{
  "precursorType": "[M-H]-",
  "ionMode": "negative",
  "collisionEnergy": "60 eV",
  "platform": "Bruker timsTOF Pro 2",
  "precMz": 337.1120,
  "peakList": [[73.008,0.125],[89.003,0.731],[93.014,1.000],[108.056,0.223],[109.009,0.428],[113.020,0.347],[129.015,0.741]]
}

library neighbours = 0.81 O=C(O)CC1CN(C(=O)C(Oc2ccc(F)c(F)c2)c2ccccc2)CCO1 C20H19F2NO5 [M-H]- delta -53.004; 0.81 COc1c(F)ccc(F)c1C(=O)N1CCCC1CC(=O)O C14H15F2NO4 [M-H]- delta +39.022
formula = C15H16F2N4O3
smiles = COc1c(F)ccc(F)c1C(=O)NCC1CCC(c2ncn[nH]2)O1
